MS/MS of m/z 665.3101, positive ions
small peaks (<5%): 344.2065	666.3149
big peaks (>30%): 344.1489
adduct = [2M+Na]+
formula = C15H20FN5O2
fragments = 344.1489 C15H20FN5NaO2+
instrument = Bruker timsTOF Pro 2
collision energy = 20 eV
ccs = 289.7
